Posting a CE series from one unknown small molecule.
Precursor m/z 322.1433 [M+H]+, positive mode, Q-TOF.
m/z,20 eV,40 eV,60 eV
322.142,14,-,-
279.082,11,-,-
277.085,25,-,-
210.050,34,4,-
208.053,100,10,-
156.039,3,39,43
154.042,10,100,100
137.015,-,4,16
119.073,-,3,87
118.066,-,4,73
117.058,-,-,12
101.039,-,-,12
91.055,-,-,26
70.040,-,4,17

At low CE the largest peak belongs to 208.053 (C11H11ClNO+); by high CE, 154.042 (C8H9ClN+) is largest.
- What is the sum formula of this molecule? C15H20ClN5O
- Putative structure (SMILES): CN(C)C(CNC(=O)CCn1cncn1)c1ccccc1Cl
